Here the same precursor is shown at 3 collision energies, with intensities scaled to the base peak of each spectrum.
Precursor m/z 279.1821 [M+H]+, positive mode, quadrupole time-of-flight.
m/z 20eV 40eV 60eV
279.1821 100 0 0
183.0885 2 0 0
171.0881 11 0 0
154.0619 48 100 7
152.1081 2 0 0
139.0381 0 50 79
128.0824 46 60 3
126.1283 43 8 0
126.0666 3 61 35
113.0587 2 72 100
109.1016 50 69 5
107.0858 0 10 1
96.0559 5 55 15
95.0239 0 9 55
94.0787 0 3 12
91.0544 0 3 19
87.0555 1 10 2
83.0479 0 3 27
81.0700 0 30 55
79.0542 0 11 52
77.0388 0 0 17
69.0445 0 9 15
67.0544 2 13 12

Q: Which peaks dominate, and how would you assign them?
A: 171.0881 C6H11N4O2+; 154.0619 C6H8N3O2+; 139.0381 C5H5N3O2+; 128.0824 C5H10N3O+; 126.1283 C8H16N+; 126.0666 C5H8N3O+; 109.1016 C8H13+; 96.0559 C4H6N3+
Q: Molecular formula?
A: C14H22N4O2
Q: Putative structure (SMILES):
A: COc1nn(C)cc1NC(=O)NCC1CCC=CCC1
